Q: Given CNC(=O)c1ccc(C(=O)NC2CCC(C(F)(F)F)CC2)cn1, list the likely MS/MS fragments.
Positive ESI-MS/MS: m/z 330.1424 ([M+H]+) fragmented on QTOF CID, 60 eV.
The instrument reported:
x: [131.067, 111.061, 109.046, 91.055, 151.074, 107.061, 162.067, 78.035, 85.046, 121.041, 103.037, 135.055, 96.038, 95.030, 123.042, 81.070]
h: [100, 68, 35, 15, 11, 8, 7, 6, 5, 5, 4, 3, 3, 3, 3, 2]
label: ["C7H9F2+", null, null, null, "C7H10F3+", "C6H7N2+", null, null, "C5H6F+", null, "C5H5F2+", "C7H7N2O+", null, null, "C5H6F3+", "C6H9+"]
Collision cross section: 181.9
